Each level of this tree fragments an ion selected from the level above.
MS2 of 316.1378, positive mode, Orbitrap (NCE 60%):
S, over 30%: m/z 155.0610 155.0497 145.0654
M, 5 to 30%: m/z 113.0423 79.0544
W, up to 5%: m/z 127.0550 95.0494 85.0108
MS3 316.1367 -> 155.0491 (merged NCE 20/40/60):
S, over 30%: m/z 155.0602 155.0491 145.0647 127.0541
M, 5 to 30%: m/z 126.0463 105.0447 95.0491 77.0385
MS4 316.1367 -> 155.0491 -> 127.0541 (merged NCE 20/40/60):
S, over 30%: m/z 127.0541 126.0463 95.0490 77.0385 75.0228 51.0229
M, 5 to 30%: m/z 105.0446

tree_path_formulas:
C18H22NO2S+ -(C7H15NOS)-> C11H7O+ -(CO)-> C10H7+
- Adduct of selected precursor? [M+H]+
- What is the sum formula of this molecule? C18H21NO2S
- Best-matching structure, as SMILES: COC1(CNC(=O)c2cccc3ccccc23)CCSCC1
